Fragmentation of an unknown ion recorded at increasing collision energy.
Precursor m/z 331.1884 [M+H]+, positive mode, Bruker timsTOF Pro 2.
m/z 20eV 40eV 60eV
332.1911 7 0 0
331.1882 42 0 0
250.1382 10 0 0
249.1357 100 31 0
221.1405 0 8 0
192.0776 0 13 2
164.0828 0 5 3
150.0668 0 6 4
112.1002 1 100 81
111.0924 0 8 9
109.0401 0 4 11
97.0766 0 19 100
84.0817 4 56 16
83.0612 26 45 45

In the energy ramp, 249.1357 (C12H17N4O2+) starts as the base peak and 97.0766 (C5H9N2+) ends as it.
{"fragments": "249.1357 C12H17N4O2+; 192.0776 C9H10N3O2+; 112.1002 C6H12N2+; 109.0401 C5H5N2O+; 97.0766 C5H9N2+; 84.0817 C5H10N+; 83.0612 C4H7N2+", "formula": "C16H22N6O2", "smiles": "CCN1CCN(C(=O)c2cc(C)nc(O)n2)CC1c1nccn1C"}
